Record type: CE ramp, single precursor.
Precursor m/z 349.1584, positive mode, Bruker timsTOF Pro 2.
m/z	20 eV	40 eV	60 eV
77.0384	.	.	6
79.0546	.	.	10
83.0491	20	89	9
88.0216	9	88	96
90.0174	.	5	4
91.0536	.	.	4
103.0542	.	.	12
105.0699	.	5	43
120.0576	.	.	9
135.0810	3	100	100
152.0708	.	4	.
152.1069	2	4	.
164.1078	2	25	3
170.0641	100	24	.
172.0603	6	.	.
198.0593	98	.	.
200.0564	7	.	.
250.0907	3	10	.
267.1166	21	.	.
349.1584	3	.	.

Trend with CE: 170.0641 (C8H12NOS+) dominant early, 135.0810 (C9H11O+) dominant late.
Q: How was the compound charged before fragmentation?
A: [M+H]+
Q: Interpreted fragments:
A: 267.1166 C13H19N2O2S+; 250.0907 C13H16NO2S+; 198.0593 C9H12NO2S+; 170.0641 C8H12NOS+; 164.1078 C10H14NO+; 135.0810 C9H11O+; 105.0699 C8H9+; 103.0542 C8H7+
Q: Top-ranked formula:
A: C18H24N2O3S
Q: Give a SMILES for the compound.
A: COc1ccc(CCNC(=O)C2CSCN2C(=O)C2CCC2)cc1
